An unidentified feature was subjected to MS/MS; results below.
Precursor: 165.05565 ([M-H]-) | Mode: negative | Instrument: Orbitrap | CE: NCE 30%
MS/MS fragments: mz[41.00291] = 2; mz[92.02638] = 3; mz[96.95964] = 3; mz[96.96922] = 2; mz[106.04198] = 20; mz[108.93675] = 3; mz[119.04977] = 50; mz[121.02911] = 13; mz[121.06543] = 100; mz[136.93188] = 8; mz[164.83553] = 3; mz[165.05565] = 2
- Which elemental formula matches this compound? C9H10O3
- Give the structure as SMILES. c1ccc(CCC(=O)O)cc1O
